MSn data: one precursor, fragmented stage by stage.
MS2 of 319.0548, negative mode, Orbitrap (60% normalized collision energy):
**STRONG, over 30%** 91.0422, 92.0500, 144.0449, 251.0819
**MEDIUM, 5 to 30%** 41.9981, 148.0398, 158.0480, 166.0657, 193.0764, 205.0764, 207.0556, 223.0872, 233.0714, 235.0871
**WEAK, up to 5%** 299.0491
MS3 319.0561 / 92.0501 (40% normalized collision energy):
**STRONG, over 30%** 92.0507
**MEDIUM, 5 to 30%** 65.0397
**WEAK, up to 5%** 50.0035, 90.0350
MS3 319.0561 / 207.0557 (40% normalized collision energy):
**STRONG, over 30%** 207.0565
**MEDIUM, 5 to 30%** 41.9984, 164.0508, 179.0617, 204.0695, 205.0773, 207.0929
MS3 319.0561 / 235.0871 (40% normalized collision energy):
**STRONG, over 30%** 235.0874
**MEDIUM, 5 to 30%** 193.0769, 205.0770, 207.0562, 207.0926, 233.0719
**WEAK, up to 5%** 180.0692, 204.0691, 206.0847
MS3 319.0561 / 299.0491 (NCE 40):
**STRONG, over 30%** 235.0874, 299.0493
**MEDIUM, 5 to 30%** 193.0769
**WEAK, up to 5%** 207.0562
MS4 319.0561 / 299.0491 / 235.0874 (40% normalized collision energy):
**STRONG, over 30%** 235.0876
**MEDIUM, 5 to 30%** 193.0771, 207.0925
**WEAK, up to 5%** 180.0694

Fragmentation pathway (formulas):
C15H12FN2O3S-, minus C9H6FNO3S gives C6H6N-
C15H12FN2O3S-, minus FH gives C15H11N2O3S-
Adduct	[M-H]-
Formula	C15H13FN2O3S
Smiles	O=C1CCc2cc(S(=O)(=O)Nc3ccccc3)c(F)cc2N1
